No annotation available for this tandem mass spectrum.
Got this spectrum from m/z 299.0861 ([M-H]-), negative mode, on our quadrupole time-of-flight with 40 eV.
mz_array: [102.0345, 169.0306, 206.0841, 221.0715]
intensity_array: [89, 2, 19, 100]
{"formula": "C16H16N2O2S", "smiles": "CCS(=O)(=O)c1ccc(NCc2ccc(C#N)cc2)cc1"}
